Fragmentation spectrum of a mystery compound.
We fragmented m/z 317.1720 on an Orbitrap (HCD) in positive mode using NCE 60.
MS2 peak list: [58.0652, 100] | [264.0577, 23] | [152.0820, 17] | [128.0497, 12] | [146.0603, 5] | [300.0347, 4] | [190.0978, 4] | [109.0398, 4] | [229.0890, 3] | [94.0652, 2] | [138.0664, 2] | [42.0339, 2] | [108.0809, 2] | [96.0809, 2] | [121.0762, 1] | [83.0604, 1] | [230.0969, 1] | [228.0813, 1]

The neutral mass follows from [M+H]+ as 317.1720 - 1.0073 = 316.1647 Da.
Considering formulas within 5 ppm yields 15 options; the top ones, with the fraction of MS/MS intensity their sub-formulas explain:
C15H20N6O2 -0.2 ppm, 83%
C12H24ClF3N4 +1.8 ppm, 72%
C10H21ClN10 +2.5 ppm, 77%
C12H21FN6O3 -3.8 ppm, 72%
On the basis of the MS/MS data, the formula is C15H20N6O2 (-0.2 ppm; 9 rings and double bonds).
Peak-by-peak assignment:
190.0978 C10H12N3O+, loss of C5H9N3O
152.0820 C7H10N3O+, loss of C8H11N3O
109.0398 C5H5N2O+, loss of C10H16N4O
58.0652 C3H8N+, loss of C12H13N5O2
The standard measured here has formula C15H20N6O2 and structure COc1ccnc(N2CC3CN(Cc4nc(C)no4)CC3C2)n1.
